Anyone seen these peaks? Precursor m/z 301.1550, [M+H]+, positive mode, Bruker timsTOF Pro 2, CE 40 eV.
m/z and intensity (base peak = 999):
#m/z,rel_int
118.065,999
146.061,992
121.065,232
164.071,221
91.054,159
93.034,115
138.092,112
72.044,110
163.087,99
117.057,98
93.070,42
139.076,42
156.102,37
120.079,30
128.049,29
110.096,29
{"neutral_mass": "300.1474", "fragments": "164.071 C9H10NO2+; 146.061 C9H8NO+; 121.065 C8H9O+; 118.065 C8H8N+; 91.054 C7H7+", "formula": "C17H20N2O3", "rdbe": "9", "groups": "carboxylic acid; amide; pyridine", "smiles": "O=C(NC1C2CCC(C2)C1C(=O)O)C1CC1c1cccnc1", "name": "(1RS,2SR,3RS,4SR)-3-[(1RS&,2RS&)-2-(pyridin-3-yl)cyclopropaneamido]bicyclo[2.2.1]heptane-2-carboxylic acid"}
